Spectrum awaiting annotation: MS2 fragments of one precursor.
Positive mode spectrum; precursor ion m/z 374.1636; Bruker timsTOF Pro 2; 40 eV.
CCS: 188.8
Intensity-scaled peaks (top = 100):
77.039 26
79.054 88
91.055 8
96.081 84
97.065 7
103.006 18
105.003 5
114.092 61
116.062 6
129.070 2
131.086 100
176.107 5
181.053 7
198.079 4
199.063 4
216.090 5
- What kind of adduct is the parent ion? [M+H]+
- Write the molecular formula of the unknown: C20H24ClN3O2
- In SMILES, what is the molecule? O=C(Cc1cccc(C2CC2)c1)NC1CC(Cn2cc(Cl)cn2)CC1O
